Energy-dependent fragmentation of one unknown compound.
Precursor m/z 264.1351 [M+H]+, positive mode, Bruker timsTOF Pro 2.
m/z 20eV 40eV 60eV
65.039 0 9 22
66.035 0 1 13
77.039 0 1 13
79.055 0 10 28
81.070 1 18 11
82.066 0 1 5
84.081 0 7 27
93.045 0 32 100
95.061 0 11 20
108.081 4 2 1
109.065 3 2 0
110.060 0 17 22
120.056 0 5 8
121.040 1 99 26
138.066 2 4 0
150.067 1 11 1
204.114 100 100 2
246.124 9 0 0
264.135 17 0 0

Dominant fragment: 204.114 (C11H14N3O+) at low energy, 93.045 (C5H5N2+) at high energy.
Q: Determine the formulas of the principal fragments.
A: 204.114 C11H14N3O+; 150.067 C7H8N3O+; 121.040 C6H5N2O+; 110.060 C6H8NO+; 95.061 C5H7N2+; 93.045 C5H5N2+; 84.081 C5H10N+; 81.070 C6H9+
Q: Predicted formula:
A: C13H17N3O3
Q: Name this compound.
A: 2-[1-(6-methylpyridazine-3-carbonyl)piperidin-2-yl]acetic acid
Q: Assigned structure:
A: Cc1ccc(C(=O)N2CCCCC2CC(=O)O)nn1
